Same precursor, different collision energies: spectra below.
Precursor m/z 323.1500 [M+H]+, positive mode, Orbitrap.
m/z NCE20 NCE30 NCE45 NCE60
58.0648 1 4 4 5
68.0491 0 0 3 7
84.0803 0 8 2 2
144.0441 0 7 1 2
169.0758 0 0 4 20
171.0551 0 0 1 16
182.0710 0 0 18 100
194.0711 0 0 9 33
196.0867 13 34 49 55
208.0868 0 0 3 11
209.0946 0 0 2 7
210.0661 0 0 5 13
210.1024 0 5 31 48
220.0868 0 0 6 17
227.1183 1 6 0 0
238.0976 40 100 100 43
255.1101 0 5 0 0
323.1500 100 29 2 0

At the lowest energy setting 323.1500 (C18H19N4O2+) is the base peak; at the highest, 182.0710 (C11H8N3+) is.
fragments: 238.0976 C14H12N3O+; 220.0868 C14H10N3+; 210.1024 C13H12N3+; 210.0661 C12H8N3O+; 208.0868 C13H10N3+; 196.0867 C12H10N3+; 194.0711 C12H8N3+; 182.0710 C11H8N3+
formula: C18H18N4O2
smiles: N#Cc1cc2ccccc2nc1N1CCOC(C(=O)NC2CC2)C1
